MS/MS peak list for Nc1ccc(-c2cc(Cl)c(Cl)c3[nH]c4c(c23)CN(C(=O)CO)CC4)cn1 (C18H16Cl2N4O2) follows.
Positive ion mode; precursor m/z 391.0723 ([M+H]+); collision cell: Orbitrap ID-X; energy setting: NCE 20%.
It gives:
316.0410: 100 "C16H12Cl2N3+"; 391.0731: 53 "C18H17Cl2N4O2+"; 281.0724: 18; 91.0542: 5; 280.0648: 5
